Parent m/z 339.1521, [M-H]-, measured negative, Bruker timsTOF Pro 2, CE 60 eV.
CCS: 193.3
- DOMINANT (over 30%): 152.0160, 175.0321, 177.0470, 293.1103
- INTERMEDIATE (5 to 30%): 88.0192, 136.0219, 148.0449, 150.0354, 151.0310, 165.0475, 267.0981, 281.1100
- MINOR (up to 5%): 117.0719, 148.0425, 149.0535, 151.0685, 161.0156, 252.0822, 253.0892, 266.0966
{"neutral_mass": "340.1587", "precursor_ion": "C20H20FN2O2-", "fragments": "293.1103 C18H14FN2O-; 177.0470 C9H6FN2O-; 175.0321 C9H4FN2O-; 165.0475 C8H6FN2O-; 136.0219 C7H3FNO-", "formula": "C20H21FN2O2", "rdbe": "11", "groups": "amide; aniline nitrogen; benzene ring; morpholine; aryl fluoride", "smiles": "O=C(Nc1cc(F)cc(N2CCOCC2)c1)c1ccc2c(c1)CCC2"}
